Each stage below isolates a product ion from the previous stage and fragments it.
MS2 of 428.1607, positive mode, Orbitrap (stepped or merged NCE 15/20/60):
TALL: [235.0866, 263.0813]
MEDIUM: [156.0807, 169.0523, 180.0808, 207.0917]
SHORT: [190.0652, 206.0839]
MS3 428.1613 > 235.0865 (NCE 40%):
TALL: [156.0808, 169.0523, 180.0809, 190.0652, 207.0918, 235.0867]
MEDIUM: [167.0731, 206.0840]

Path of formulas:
C25H22N3O4+ -(C10H11NO3)-> C15H11N2O+
1. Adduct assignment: [M+H]+
2. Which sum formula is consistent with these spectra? C25H21N3O4
3. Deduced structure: O=C(Cn1nc(-c2cccc3ccccc23)ccc1=O)NC(Cc1ccccc1)C(=O)O
